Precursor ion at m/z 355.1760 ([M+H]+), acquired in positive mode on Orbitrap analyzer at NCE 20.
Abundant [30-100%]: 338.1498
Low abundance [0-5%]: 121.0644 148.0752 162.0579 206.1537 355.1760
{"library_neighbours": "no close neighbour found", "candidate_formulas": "C19H22N4O3 (-1.3 ppm), C11H24ClFN8O2 (-2.1 ppm), C14H25F3N4OS (-3.9 ppm), C12H27FN6OS2 (+4.4 ppm); 28 CHNOPSFCl formulas within 5 ppm", "formula": "C19H22N4O3", "precursor_ion": "C19H23N4O3+", "fragments": "338.1498 C19H20N3O3+, 206.1537 C13H20NO+", "rdbe": "11", "smiles": "COc1cccc(CC2CCN(C(=O)c3nccnc3C(N)=O)CC2)c1"}
